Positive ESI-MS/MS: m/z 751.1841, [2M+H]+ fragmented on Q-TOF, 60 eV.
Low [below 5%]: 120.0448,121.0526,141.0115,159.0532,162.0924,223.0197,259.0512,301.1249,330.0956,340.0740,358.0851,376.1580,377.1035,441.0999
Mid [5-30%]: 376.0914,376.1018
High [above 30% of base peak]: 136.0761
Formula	C17H17N3O5S
Fragments	136.0761 C8H10NO+
Smiles	COc1ccccc1N1CC(C(=O)NCc2nc(C(=O)O)cs2)CC1=O
Name	2-({[1-(2-methoxyphenyl)-5-oxopyrrolidin-3-yl]formamido}methyl)-1,3-thiazole-4-carboxylic acid
